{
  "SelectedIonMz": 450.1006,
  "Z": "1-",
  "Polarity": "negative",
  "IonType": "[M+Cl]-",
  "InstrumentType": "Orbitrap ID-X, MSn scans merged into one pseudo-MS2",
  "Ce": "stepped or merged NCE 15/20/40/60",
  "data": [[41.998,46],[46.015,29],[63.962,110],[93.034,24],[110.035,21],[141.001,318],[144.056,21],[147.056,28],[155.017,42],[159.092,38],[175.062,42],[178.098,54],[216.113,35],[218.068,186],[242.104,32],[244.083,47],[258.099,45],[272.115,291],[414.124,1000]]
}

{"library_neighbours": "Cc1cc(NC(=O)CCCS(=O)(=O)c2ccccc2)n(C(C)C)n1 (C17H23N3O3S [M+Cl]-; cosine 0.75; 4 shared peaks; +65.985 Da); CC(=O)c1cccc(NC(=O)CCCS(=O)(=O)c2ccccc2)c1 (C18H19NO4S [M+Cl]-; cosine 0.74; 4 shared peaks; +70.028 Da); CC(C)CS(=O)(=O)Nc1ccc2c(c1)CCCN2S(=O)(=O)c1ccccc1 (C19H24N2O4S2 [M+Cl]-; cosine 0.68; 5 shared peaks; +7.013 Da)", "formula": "C19H21N5O4S", "diagnostic_ions": "41.998 = cyanate", "rdbe": "12", "smiles": "CCC(CS(=O)(=O)c1ccccc1)NC(=O)c1cnn(-c2ccc(=O)[nH]n2)c1C", "name": "N-[1-(benzenesulfonyl)butan-2-yl]-5-methyl-1-(6-oxo-1,6-dihydropyridazin-3-yl)-1H-pyrazole-4-carboxamide"}
